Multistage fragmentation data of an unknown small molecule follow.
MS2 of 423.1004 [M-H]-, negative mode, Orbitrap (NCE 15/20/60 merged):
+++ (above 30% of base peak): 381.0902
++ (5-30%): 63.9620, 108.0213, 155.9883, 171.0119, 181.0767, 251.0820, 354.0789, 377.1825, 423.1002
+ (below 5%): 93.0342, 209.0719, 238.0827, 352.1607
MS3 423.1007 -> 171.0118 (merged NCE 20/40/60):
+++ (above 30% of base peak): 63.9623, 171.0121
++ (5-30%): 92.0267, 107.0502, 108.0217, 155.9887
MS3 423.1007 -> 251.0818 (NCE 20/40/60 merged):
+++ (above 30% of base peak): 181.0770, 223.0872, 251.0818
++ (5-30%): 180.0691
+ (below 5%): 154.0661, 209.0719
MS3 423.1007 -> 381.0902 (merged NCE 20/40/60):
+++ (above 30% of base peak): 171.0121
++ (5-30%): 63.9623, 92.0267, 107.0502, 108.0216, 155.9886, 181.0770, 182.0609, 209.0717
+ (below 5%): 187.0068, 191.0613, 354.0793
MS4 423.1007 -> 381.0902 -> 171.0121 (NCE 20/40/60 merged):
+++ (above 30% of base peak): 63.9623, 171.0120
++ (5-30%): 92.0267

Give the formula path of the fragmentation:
C22H19N2O5S- -(C15H12N2O2)-> C7H7O3S-
C22H19N2O5S- -(C7H8O3S)-> C15H11N2O2-
C22H19N2O5S- -(C2H2O)-> C20H17N2O4S- -(C13H10N2O)-> C7H7O3S-
{"formula": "C22H20N2O5S", "smiles": "COc1ccc(S(=O)(=O)N(C(C)=O)c2ccccc2C=Cc2cc[n+]([O-])cc2)cc1"}
